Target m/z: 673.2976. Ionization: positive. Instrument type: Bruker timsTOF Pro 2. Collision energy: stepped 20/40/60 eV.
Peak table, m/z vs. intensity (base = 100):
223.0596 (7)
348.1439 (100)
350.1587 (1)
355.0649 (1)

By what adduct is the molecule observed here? [2M+Na]+. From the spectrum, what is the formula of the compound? C17H19N5O2. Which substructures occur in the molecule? urea; pyridine; furan; pyrazole. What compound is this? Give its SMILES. CCN(Cc1ccco1)C(=O)NCc1ccnc(-n2cccn2)c1.
